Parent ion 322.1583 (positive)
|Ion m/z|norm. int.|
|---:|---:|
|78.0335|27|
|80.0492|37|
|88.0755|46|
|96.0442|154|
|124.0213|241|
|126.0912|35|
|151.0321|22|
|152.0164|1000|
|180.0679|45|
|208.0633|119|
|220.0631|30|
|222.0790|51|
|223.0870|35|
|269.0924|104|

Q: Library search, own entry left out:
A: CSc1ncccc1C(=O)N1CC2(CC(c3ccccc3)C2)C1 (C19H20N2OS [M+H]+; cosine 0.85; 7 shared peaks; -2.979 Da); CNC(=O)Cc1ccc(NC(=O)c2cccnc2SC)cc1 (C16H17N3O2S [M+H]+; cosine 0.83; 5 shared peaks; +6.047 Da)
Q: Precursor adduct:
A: [M+H]+
Q: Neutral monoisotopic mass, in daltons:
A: 321.1511
Q: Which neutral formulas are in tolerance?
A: C16H23N3O2S (-0.2 ppm), C9H23N9S2 (-2.4 ppm), C11H23F4N3OS (+3.8 ppm); 15 CHNOPSFCl formulas within 5 ppm
Q: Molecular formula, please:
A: C16H23N3O2S
Q: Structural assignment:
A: CSc1ncccc1C(=O)NCC1(N2CCOCC2)CCC1
Q: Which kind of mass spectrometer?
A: Orbitrap ID-X
Q: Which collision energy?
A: NCE 60
